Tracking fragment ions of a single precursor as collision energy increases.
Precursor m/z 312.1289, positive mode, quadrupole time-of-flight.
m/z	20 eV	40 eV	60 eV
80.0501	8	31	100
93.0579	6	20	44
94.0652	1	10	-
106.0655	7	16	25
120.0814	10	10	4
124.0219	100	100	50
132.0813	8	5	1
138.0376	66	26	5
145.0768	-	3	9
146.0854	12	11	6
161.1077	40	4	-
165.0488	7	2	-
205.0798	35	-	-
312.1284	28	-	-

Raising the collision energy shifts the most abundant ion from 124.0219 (C6H6NS+) to 80.0501 (C5H6N+).
adduct	[M+H]+
formula	C16H17N5S
smiles	Cc1cccc(C)c1-n1nnnc1CSCc1ccncc1
